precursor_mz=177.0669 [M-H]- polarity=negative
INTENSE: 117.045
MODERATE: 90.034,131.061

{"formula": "C9H10N2O2", "smiles": "C(=O)(O)C1CCc2ncncc2C1", "instrument": "Orbitrap ID-X", "collision_energy": "NCE 60%"}
